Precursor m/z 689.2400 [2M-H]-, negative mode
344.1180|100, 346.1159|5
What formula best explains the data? C18H20ClN3O2. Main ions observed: 344.1180 C18H19ClN3O2-. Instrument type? Bruker timsTOF Pro 2. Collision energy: 20 eV. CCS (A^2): 273.8.
